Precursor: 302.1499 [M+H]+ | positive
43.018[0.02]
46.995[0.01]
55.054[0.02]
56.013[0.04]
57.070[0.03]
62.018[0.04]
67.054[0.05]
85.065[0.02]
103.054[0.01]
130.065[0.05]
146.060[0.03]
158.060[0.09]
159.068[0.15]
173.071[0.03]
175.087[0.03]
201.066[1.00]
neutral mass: 301.1426
formula: C16H19N3O3
fragments: 201.066 C11H9N2O2+, 159.068 C10H9NO+, 158.060 C10H8NO+, 130.065 C9H8N+, 67.054 C5H7+
smiles: O=C(NCc1cncc(-c2ccoc2)c1)NC1CCOCC1
instrument: Orbitrap ID-X
collision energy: NCE 60
